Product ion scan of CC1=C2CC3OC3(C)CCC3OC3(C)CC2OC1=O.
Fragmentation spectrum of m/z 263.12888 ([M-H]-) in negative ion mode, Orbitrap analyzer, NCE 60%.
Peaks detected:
201.12778|100
147.04488|83
57.03421|68
151.11259|59
219.13773|44
175.11185|43
41.00292|28
149.09683|26
